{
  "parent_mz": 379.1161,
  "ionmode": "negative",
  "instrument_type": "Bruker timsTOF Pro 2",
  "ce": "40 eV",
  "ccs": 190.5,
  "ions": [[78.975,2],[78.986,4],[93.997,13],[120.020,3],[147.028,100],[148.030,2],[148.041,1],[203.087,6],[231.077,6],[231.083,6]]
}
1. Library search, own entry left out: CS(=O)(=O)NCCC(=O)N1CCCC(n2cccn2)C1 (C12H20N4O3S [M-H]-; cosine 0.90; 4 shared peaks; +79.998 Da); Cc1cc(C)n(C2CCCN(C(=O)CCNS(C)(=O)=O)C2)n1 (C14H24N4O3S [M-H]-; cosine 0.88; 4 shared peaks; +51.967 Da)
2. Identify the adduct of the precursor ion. [M-H]-
3. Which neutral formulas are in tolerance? C18H16N6O4 (+0.2 ppm), C18H24N2O3S2 (+1.4 ppm), C20H22F2O3S (-6.3 ppm), C10H23ClF2N6O3S (+6.5 ppm), C19H21FO7 (-9.9 ppm); 142 CHNOPSFCl formulas within 10 ppm
4. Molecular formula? C18H24N2O3S2
5. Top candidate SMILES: Cc1ccc2sc(C(=O)N3CCCCC3CCNS(C)(=O)=O)cc2c1
6. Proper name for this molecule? N-{2-[1-(5-methyl-1-benzothiophene-2-carbonyl)piperidin-2-yl]ethyl}methanesulfonamide
